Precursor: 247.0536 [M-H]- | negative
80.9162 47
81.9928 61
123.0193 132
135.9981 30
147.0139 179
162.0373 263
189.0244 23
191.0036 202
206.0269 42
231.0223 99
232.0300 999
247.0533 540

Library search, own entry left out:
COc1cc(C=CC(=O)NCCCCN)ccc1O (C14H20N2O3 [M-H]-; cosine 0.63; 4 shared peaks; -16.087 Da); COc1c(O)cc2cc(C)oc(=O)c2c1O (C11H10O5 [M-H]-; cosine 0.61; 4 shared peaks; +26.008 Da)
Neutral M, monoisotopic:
248.0619
Proposed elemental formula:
C12H12N2O2S
Neutral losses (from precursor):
CH3 (a methyl radical) to 232.0300
Predicted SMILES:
CSc1ccc(C(=O)c2[nH]c(=O)[nH]c2C)cc1
What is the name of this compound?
Enoximone
MS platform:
Orbitrap ID-X
Energy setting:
NCE 30
